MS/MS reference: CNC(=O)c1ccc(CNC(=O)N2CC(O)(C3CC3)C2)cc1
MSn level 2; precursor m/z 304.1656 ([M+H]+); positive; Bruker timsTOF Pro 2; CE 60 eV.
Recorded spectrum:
* 67.0546  26
* 77.0386  173
* 79.0541  54
* 80.0496  258
* 81.0571  143
* 89.0388  111
* 90.0464  176
* 91.0539  144
* 94.0650  29
* 105.0575  36
* 107.0494  67
* 118.0413  76
* 118.0655  28
* 119.0732  74
* 120.0812  999
* 160.0410  27
Ion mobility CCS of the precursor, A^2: 181.0
